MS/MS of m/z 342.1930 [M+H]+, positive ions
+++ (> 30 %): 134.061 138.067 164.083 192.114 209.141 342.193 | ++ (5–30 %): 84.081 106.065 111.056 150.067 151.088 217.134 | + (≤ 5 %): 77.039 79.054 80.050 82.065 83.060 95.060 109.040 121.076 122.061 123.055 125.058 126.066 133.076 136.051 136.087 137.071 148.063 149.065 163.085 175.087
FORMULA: C18H23N5O2
RDBE: 10
SMILES: C1C(NC(=O)Cc2ccc(C)nc2)CCCN1c1nccn(C)c1=O
INSTRUMENT: Bruker timsTOF Pro 2
COLLISION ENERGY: 20/40/60 eV combined
CCS: 177.6
